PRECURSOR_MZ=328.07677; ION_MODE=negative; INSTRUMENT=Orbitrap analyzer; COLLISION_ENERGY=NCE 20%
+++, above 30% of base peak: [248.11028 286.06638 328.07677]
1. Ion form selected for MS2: [M-H]-
2. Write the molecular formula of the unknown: C15H20ClNO3S
3. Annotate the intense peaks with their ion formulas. 286.06638 C13H17ClNO2S-; 248.11028 C14H18NOS-
4. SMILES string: CC(=O)N(CC(=O)O)CC1(c2ccc(Cl)s2)CCCCC1
5. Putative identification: (acetyl{[1-(5-chloro-2-thienyl)cyclohexyl]methyl}amino)acetic acid
